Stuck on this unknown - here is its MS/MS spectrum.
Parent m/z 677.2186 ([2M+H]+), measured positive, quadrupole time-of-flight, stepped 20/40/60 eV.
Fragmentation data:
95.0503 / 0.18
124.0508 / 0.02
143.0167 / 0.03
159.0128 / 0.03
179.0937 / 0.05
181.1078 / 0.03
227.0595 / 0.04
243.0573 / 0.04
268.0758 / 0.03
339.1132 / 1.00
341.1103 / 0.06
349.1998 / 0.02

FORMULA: C14H18N4O4S
SMILES: Cc1cc(S(=O)(=O)NC2CCN(c3ccn(C)n3)C2=O)c(C)o1
